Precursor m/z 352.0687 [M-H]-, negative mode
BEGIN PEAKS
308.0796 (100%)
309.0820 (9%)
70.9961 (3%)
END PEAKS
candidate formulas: C16H19NO4S2 (+1.2 ppm), C13H18ClF2N3O2S (-4.7 ppm), C10H14F6N3O2P (+9.0 ppm); 110 CHNOPSFCl formulas within 10 ppm
formula: C16H19NO4S2
fragments: 308.0796 C15H18NO2S2-
neutral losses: CO2 (carbon dioxide) to 308.0796
smiles: Cc1cc(S(=O)(=O)N2CC3C4C=CC(CC4)C3C2)sc1C(=O)O
name: 5-{4-azatricyclo[5.2.2.0,2,6]undec-8-ene-4-sulfonyl}-3-methylthiophene-2-carboxylic acid
instrument: Bruker timsTOF Pro 2
collision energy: 20/40/60 eV combined
ccs: 180.3
